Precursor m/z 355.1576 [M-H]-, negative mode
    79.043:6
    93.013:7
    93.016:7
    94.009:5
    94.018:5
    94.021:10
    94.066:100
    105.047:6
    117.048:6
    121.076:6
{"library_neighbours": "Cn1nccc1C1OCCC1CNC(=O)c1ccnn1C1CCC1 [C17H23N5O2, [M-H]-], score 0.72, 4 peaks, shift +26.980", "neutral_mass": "356.1660", "formula": "C16H22F2N4O3", "smiles": "CNC(=O)C1CN(C(=O)C(F)(F)C2(O)CCC2)CC1c1cnn(C)c1", "instrument": "Bruker timsTOF Pro 2", "collision_energy": "60 eV", "ccs": "180.7"}
